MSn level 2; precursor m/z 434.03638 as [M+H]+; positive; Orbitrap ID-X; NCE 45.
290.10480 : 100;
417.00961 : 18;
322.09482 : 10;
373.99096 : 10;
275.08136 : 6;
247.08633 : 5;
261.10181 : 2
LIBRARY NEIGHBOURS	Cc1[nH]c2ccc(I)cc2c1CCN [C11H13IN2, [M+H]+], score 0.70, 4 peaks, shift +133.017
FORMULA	C18H16IN3O2
FRAGMENTS	417.00961 C18H14IN2O2+, 373.99096 C16H11IN2O+, 290.10480 C18H14N2O2+, 275.08136 C17H11N2O2+
SMILES	COc1cccc(Nc2c(C(N)=O)cnc3c(C)cc(I)cc23)c1
